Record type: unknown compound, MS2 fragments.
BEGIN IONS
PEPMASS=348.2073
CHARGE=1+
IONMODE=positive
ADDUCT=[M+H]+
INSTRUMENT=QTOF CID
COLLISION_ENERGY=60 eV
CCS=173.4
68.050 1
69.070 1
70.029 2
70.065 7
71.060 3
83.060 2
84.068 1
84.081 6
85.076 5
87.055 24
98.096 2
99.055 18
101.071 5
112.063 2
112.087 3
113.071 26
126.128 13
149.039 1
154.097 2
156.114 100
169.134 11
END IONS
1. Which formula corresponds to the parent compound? C14H29N5O3S
2. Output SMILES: CNS(=O)(=O)N1CCN(C(=O)NCCN2CCC(C)CC2)CC1
3. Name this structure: N-[2-(4-methylpiperidin-1-yl)ethyl]-4-(methylsulfamoyl)piperazine-1-carboxamide
